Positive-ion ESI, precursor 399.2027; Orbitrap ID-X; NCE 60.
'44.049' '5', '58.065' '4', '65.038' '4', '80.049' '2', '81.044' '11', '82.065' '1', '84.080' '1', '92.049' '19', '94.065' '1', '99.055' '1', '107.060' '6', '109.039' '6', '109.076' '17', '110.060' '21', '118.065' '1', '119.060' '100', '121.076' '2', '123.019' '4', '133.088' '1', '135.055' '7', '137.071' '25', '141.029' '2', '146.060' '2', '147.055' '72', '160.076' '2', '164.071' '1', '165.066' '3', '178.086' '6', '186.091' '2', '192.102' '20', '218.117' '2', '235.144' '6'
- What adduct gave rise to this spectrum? [M+H]+
- Formula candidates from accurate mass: C21H26N4O4 (0.0 ppm), C19H28F2N4OS (+0.6 ppm), C20H29F2N2O2P (+4.9 ppm); 43 CHNOPSFCl formulas within 5 ppm
- Which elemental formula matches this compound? C21H26N4O4
- Identify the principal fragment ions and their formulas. 192.102 C11H14NO2+; 147.055 C8H7N2O+; 137.071 C7H9N2O+; 119.060 C7H7N2+; 110.060 C6H8NO+
- Functional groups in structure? ester; amide; methoxy; aniline nitrogen; benzene ring; piperazine; pyrazole
- Structure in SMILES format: COC(=O)c1ccc(N2CCN(C(=O)c3cn[nH]c3C3CCCO3)C(C)C2)cc1
